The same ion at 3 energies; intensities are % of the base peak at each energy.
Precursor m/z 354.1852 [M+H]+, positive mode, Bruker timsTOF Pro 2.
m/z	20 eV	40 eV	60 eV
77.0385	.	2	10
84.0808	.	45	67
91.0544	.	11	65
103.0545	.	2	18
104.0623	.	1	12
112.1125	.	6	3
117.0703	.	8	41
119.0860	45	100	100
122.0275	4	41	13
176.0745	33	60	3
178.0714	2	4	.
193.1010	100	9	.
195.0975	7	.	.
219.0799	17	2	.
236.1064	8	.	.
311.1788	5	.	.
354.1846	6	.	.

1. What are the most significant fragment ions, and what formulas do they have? 219.0799 C8H15N2O3S+, 176.0745 C7H14NO2S+, 122.0275 C3H8NO2S+, 119.0860 C9H11+, 117.0703 C9H9+, 104.0623 C8H8+, 103.0545 C8H7+, 91.0544 C7H7+
2. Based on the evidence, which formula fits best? C17H27N3O3S
3. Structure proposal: CCS(=O)(=O)N1CCC(NC(=O)NC(C)c2ccccc2C)CC1
